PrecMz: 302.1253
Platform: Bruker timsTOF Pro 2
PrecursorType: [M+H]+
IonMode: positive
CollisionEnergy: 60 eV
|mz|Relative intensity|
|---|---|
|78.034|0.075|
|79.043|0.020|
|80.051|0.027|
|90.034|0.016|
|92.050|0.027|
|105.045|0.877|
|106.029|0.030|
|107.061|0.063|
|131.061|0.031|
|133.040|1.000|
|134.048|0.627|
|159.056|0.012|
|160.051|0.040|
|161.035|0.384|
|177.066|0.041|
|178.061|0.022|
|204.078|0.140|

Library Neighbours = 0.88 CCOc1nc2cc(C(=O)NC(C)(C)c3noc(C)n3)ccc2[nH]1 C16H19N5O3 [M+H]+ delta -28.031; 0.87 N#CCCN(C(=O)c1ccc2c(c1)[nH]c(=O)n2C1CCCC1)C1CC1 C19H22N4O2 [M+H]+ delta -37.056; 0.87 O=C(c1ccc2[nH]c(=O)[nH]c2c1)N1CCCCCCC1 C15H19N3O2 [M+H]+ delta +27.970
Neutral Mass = 301.1175
Candidate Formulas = C7H21ClN7O2P (-0.9 ppm), C14H15N5O3 (+1.8 ppm), C9H24ClN5S2 (+6.2 ppm), C9H21F2N5S2 (-8.7 ppm), C8H20ClN5O5 (+9.1 ppm); 33 CHNOPSFCl formulas within 10 ppm
Formula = C14H15N5O3
Fragments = 204.078 C10H10N3O2+, 177.066 C9H9N2O2+, 161.035 C8H5N2O2+, 160.051 C8H6N3O+, 133.040 C7H5N2O+, 131.061 C8H7N2+, 107.061 C6H7N2+, 105.045 C6H5N2+
Smiles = CCOc1nc2cc(C(=O)NC(C)c3ncon3)ccc2[nH]1
